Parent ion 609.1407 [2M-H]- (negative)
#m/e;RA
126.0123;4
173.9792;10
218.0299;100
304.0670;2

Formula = C12H16FNO5S
Groups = carboxylic acid; sulfonamide; benzene ring; aryl fluoride
Smiles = CN(C)S(=O)(=O)c1ccc(OCCCC(=O)O)c(F)c1
Instrument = Bruker timsTOF Pro 2
Collision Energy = 20/40/60 eV combined
Ccs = 228.3
